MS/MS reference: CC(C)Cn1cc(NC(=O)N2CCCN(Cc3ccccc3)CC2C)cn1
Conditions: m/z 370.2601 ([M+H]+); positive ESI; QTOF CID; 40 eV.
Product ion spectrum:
weak, ≤ 5 %: m/z 86.097 [C5H12N+], 98.097 [C6H12N+], 120.082 [C8H10N+], 148.113 [C10H14N+], 203.155 [C13H19N2+]
medium, 5–30 %: m/z 72.081 [C4H10N+], 113.108 [C6H13N2+], 134.098 [C9H12N+], 162.128 [C11H16N+], 177.140 [C11H17N2+]
strong, > 30 %: m/z 91.055 [C7H7+], 205.171 [C13H21N2+]
